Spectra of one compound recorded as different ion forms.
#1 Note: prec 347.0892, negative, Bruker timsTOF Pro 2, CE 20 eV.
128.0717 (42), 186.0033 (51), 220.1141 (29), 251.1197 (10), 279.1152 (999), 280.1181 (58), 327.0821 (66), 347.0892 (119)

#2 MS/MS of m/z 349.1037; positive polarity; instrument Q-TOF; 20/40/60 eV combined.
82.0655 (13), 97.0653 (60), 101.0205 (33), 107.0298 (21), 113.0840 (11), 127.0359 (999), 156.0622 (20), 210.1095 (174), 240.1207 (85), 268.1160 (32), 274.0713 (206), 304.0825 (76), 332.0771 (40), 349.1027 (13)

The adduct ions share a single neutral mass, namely 348.0965 from 347.0892 as [M-H]-; 348.0964 from 349.1037 as [M+H]+.
FORMULA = C14H18F2N2O4S
FRAGMENTS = from the [M-H]- precursor, 327.0821 C14H16FN2O4S-, 186.0033 C7H5FNO2S-, 128.0717 C6H10NO2-
SMILES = NC(=O)C1(CNS(=O)(=O)Cc2c(F)cccc2F)CCOCC1
